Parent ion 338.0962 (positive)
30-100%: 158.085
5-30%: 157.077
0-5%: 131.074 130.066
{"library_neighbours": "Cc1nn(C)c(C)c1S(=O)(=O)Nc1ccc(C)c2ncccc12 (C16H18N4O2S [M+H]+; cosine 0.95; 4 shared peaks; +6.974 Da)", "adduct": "[M+H]+", "formula": "C18H15N3O2S", "precursor_ion": "C18H16N3O2S+", "groups": "aniline nitrogen; nitrile; sulfonamide; benzene ring; pyridine", "smiles": "Cc1ccc(NS(=O)(=O)c2ccc(CC#N)cc2)c2cccnc12", "instrument": "Bruker timsTOF Pro 2", "collision_energy": "40 eV", "ccs": "174.4"}
